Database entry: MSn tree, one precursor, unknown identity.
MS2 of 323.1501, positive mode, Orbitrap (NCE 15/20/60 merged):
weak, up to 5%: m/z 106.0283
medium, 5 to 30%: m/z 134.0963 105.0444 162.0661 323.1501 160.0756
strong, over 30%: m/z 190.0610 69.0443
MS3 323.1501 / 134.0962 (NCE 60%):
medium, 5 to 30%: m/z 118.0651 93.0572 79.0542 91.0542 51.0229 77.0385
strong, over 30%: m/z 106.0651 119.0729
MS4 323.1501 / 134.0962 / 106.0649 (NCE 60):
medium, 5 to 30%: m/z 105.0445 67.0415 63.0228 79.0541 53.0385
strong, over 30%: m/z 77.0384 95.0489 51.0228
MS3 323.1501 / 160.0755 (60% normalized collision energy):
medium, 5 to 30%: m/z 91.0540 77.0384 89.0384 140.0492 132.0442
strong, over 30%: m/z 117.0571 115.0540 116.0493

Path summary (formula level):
C18H19N4O2+, minus C9H7N3O2 gives C9H12N+, minus C2H4 gives C7H8N+
C18H19N4O2+, minus C8H9N3O gives C10H10NO+
Adduct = [M+H]+
Formula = C18H18N4O2
Smiles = Cc1nc(Cn2cccc2C(=O)N2c3ccccc3CC2C)no1
Name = 2-METHYL-1-{1-[(5-METHYL-1,2,4-OXADIAZOL-3-YL)METHYL]-1H-PYRROLE-2-CARBONYL}-2,3-DIHYDRO-1H-INDOLE
